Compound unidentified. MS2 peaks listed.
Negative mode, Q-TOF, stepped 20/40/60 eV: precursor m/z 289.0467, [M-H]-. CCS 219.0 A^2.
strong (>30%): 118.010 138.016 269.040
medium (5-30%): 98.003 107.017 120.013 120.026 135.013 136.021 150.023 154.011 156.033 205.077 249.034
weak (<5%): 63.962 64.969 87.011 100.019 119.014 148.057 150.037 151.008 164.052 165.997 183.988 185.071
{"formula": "C11H12F2N2O3S", "smiles": "CCC(CO)NS(=O)(=O)c1c(F)cc(C#N)cc1F", "name": "4-cyano-2,6-difluoro-N-[(2R)-1-hydroxybutan-2-yl]benzene-1-sulfonamide"}
